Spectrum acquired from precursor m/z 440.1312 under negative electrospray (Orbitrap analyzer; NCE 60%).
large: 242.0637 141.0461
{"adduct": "[M+Cl]-", "candidate_formulas": "C22H23N5OS (-1.3 ppm), C19H21F2N5O3 (+1.4 ppm), C13H31N3O7S2 (+3.6 ppm); 60 CHNOPSFCl formulas within 5 ppm", "formula": "C22H23N5OS", "smiles": "CCn1c(SCC(=O)NCCc2ccccc2)nnc1-c1c[nH]c2ccccc12"}
